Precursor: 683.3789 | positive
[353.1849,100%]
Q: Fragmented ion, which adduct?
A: [2M+Na]+
Q: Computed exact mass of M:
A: 330.1943
Q: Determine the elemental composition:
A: C19H26N2O3
Q: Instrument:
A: Bruker timsTOF Pro 2
Q: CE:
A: 20 eV
Q: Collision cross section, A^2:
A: 256.4
